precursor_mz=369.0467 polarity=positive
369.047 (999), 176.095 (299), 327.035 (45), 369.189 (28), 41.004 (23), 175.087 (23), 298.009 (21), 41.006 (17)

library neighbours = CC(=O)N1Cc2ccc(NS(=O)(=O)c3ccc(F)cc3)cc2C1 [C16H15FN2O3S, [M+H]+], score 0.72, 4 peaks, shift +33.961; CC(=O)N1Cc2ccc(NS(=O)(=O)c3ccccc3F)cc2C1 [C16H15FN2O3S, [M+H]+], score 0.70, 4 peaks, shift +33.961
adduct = [M+H]+
neutral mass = 368.0398
candidate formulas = C15H16Cl2F2O4 (+0.1 ppm), C12H4F4N8O2 (+0.2 ppm), C16H14ClFN2O3S (-0.9 ppm), C9H17Cl2F2N4O3P (+2.9 ppm), C17H9FN4O3S (+4.0 ppm); 89 CHNOPSFCl formulas within 5 ppm
formula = C16H14ClFN2O3S
precursor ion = C16H15ClFN2O3S+
smiles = CC(=O)N1Cc2ccc(NS(=O)(=O)c3cc(F)cc(Cl)c3)cc2C1
instrument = Orbitrap ID-X
collision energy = 20% (normalized)
